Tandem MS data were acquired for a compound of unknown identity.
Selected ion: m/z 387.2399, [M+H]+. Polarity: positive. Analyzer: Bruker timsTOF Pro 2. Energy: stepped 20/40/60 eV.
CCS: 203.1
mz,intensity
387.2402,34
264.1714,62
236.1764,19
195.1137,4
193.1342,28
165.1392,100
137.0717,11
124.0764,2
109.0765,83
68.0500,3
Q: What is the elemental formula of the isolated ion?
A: C21H31N4O3+
Q: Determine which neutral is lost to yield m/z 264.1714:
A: C7H9NO
Q: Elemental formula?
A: C21H30N4O3
Q: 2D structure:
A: COc1ccc(NC(=O)CN(C)C(=O)Cc2c(C)nn(CC(C)C)c2C)cc1
